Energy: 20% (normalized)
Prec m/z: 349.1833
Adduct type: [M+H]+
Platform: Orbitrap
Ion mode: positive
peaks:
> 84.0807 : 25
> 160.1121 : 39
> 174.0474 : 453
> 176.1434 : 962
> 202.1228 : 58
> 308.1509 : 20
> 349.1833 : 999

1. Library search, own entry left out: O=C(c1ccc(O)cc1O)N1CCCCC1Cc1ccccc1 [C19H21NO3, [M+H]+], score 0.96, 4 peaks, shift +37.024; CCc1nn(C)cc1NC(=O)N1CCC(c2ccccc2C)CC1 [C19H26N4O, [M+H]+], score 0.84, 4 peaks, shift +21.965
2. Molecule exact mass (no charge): 348.1762
3. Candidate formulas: C20H28O3S (+0.3 ppm), C18H22F2N4O (-0.4 ppm), C18H30F2S2 (+0.9 ppm), C11H19F3N10 (+4.0 ppm); 21 CHNOPSFCl formulas within 5 ppm
4. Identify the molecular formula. C18H22F2N4O
5. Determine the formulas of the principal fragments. 202.1228 C13H16NO+, 176.1434 C12H18N+, 174.0474 C6H6F2N3O+, 160.1121 C11H14N+
6. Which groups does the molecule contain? urea, benzene ring, piperidine, pyrazole
7. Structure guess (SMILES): Cc1ccccc1C1CCN(C(=O)Nc2ccn(CC(F)F)n2)CC1
